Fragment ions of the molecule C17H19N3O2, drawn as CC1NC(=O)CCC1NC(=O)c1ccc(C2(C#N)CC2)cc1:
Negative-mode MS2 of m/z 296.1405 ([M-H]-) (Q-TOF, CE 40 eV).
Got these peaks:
142.066 <100%> (C10H8N-)
116.051 <16%> (C8H6N-)
296.141 <10%> (C17H18N3O2-)
185.073 <10%> (C11H9N2O-)
110.061 <6%> (C6H8NO-)
225.104 <6%> (C14H13N2O-)
140.051 <6%> (C10H6N-)
198.093 <6%> (C13H12NO-)
253.135 <3%> (C16H17N2O-)
294.123 <3%>
223.089 <3%> (C14H11N2O-)
167.061 <2%> (C11H7N2-)
